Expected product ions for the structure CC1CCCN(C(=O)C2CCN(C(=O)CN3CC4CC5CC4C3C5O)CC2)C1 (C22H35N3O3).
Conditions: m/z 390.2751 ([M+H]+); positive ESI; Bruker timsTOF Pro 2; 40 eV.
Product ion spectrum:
390.2765 6 C22H36N3O3+
388.2592 4
372.2660 10 C22H34N3O2+
178.0868 10 C10H12NO2+
152.1075 100 C9H14NO+
134.0970 11 C9H12N+
